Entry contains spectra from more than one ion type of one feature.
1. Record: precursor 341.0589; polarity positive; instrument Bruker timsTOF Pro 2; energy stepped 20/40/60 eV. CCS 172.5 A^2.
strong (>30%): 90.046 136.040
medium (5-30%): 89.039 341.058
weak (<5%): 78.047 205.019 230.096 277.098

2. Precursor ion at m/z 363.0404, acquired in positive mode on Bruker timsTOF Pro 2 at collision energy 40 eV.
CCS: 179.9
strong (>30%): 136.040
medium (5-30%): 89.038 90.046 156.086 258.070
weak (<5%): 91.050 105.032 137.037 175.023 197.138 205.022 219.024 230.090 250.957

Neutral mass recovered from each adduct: 340.0516 from 341.0589 as [M+H]+, 340.0512 from 363.0404 as [M+Na]+.
Formula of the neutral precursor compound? C17H12N2O4S
Fragment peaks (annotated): from the [M+Na]+ precursor, 175.023 C10H7OS+, 136.040 C7H6NO2+, 90.046 C7H6+, 89.038 C7H5+
Inferred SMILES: O=[N+]([O-])c1cccc(CN2c3cccc4cccc(c34)S2(=O)=O)c1
